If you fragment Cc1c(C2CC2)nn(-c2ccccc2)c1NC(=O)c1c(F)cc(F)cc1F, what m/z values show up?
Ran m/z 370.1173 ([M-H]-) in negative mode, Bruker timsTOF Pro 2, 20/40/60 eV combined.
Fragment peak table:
91.000 (61), 111.006 (615, C6HF2-), 131.012 (999, C6H2F3-), 370.117 (125, C20H15F3N3O-)
